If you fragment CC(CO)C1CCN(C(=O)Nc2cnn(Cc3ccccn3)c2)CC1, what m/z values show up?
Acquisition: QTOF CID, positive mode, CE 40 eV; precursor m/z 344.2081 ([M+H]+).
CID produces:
HIGH (> 30 %):
201.078, 92.050
MID (5–30 %):
144.139
LOW (≤ 5 %):
158.072
CCS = 190.6
